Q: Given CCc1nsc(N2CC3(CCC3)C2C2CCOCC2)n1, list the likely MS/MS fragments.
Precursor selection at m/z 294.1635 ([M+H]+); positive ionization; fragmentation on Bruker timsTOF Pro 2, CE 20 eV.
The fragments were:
142.0444 100 C5H8N3S+
294.1640 83 C15H24N3OS+
130.0444 23 C4H8N3S+
121.1020 11 C9H13+
147.1178 5 C11H15+
83.0495 5 C5H7O+
119.0863 5 C9H11+
93.0704 4 C7H9+
239.1218 4
105.0706 3 C8H9+
165.1279 3 C11H17O+
276.1526 3 C15H22N3S+
156.0598 2 C6H10N3S+
95.0863 2 C7H11+
91.0553 2 C7H7+
81.0702 2 C6H9+
135.1181 2 C10H15+
Ion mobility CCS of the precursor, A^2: 166.2
